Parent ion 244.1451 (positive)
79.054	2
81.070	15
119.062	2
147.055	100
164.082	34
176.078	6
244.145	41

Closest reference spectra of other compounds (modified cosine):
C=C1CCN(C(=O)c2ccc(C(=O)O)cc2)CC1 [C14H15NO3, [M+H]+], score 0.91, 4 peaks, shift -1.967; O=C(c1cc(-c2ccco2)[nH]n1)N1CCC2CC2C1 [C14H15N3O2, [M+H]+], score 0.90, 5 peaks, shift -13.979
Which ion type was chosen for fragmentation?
[M+H-CH3OH]+
Assigned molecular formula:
C15H21N3O2
Main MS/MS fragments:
164.082 C8H10N3O+, 147.055 C8H7N2O+, 81.070 C6H9+
Anyone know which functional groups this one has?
amide; methoxy; pyrimidine
Propose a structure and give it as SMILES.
O(C)CC1(CCNC(=O)c2cnc(C3CC3)nc2)CC1
MS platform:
Bruker timsTOF Pro 2
CE:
20 eV
CCS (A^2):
160.5
